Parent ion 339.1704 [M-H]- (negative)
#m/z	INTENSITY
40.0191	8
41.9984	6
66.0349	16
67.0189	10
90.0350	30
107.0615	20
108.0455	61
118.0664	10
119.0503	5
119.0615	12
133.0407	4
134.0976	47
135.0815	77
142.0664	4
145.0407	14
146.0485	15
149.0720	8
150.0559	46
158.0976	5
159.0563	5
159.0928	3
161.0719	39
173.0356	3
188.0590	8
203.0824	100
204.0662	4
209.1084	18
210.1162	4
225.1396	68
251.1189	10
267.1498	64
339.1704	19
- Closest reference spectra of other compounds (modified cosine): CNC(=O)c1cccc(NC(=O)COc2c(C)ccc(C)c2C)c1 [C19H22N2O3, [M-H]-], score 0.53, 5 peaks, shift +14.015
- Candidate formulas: C20H24N2O3 (-3.0 ppm), C13H29N2O6P (+4.0 ppm), C16H20N8O (+4.9 ppm); 19 CHNOPSFCl formulas within 5 ppm
- Top-ranked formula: C20H24N2O3
- Write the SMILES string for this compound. CC(=O)Nc1cccc(NC(=O)C(C)Oc2ccc(C(C)C)cc2)c1
- What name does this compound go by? N-[3-(acetylamino)phenyl]-2-(4-isopropylphenoxy)propanamide
- Instrument: Orbitrap ID-X, MSn scans merged into one pseudo-MS2
- Which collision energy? stepped or merged NCE 20/30/40/60
